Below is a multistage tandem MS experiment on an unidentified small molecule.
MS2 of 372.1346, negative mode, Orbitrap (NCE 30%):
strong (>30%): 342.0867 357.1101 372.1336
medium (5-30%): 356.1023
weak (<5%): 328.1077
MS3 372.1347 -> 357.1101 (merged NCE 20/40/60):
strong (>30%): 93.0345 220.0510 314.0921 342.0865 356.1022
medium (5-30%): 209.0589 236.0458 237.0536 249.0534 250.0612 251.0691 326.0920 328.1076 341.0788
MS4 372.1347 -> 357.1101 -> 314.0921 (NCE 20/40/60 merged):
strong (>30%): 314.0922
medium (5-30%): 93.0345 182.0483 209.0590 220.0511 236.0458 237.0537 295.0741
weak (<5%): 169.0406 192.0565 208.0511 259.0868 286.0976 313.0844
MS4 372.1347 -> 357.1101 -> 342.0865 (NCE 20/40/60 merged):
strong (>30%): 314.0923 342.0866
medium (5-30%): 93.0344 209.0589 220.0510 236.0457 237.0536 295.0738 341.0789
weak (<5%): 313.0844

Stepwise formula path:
C22H18N3O3- -(CH3)-> C21H15N3O3- -(C2H3O)-> C19H12N3O2-
C22H18N3O3- -(CH3)-> C21H15N3O3- -(CH3)-> C20H12N3O3-
Question: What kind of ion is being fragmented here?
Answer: [M-H]-
Question: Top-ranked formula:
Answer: C22H19N3O3
Question: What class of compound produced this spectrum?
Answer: Diphenylethers
Question: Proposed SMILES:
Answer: COc1cc2ncnc(Nc3ccc(Oc4ccccc4)cc3)c2cc1OC
